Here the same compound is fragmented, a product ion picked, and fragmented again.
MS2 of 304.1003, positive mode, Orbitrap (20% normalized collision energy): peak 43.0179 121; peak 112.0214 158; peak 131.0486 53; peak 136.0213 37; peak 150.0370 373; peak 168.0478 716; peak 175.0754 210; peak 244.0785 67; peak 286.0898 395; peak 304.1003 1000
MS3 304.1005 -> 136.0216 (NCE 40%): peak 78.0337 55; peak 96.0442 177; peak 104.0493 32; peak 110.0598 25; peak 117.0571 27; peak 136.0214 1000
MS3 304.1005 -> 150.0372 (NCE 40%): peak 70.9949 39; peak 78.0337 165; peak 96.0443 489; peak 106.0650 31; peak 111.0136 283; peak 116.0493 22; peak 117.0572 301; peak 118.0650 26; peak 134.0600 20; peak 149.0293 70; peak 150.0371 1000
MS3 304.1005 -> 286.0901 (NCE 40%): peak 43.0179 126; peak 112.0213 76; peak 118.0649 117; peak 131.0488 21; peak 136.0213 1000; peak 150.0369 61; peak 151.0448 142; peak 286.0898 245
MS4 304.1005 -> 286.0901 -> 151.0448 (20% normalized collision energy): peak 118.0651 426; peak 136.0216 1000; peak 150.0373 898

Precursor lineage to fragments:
C16H18NO3S+ -(C9H12O3)-> C7H6NS+
C16H18NO3S+ -(C8H10O3)-> C8H8NS+
C16H18NO3S+ -(H2O)-> C16H16NO2S+ -(C8H7O2)-> C8H9NS+
Adduct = [M+H]+
Formula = C16H17NO3S
Smiles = CC(=O)c1ccc(OCC(O)CSc2ccccn2)cc1
